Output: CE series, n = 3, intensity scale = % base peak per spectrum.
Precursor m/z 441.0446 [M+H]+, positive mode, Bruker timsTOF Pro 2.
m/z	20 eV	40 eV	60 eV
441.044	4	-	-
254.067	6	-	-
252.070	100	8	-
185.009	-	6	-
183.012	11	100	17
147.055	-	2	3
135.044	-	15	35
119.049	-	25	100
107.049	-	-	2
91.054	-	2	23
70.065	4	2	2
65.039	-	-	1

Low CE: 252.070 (C12H14NO3S+) most intense. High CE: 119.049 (C8H7O+) most intense.
Note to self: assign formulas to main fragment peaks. 252.070 C12H14NO3S+; 183.012 C8H7O3S+; 119.049 C8H7O+; 91.054 C7H7+
State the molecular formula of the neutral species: C19H18Cl2N2O4S
Inferred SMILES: O=C(Nc1cc(Cl)ccc1Cl)C1CCCN1S(=O)(=O)c1ccc2c(c1)CCO2
